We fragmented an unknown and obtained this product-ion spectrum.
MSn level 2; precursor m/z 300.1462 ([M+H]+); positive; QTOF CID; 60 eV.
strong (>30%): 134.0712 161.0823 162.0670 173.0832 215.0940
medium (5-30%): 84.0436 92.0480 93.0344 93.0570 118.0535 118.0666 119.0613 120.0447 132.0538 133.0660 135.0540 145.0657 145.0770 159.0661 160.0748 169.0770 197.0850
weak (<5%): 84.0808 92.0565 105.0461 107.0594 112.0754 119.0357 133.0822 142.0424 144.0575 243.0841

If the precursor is [M+H]+, then M = 300.1462 - 1.0073 = 299.1389 Da.
Of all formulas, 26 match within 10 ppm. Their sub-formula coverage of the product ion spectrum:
C15H17N5O2 +2.3 ppm, 96%
C13H22N3O3P -3.2 ppm, 91%
C10H15F2N9 -9.8 ppm, 81%
Chosen: C15H17N5O2. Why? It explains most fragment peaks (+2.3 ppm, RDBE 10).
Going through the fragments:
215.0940 C11H11N4O+, loss of C4H7NO
197.0850 C11H9N4+, loss of C4H9NO2
173.0832 C9H9N4+, loss of C6H9NO2
169.0770 C11H9N2+, loss of C4H9N3O2
161.0823 C8H9N4+, loss of C7H9NO2
159.0661 C8H7N4+, loss of C7H11NO2
120.0447 C7H6NO+, loss of C8H12N4O
118.0666 C8H8N+, loss of C7H10N4O2
93.0344 C6H5O+, loss of C9H13N5O
Pieces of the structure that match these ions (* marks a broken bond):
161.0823 *Nc1ccc(-c2nnc[nH]2)cc1
159.0661 *Nc1ccc(-c2nnc[nH]2)cc1
120.0447 *C(=O)Nc1ccc(*)cc1
Hence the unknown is CCN1CC(C(=O)Nc2ccc(-c3nnc[nH]3)cc2)CC1=O, corresponding to C15H17N5O2.
No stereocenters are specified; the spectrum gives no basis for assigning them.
